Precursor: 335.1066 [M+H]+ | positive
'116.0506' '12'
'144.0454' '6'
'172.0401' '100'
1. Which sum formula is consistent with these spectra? C16H18N2O4S
2. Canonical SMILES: CC1CN(C(=O)c2cccc3ccc(O)nc23)CCS(=O)(=O)C1
3. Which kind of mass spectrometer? Bruker timsTOF Pro 2
4. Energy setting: 40 eV
5. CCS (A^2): 168.1
